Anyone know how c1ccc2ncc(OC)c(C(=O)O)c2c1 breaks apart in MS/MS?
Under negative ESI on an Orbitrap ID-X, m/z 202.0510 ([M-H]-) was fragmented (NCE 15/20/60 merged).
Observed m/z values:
128.0503 999 C9H6N-
158.0608 420 C10H8NO-
130.0659 152 C9H8N-
172.0402 60 C10H6NO2-
202.0510 26 C11H8NO3-
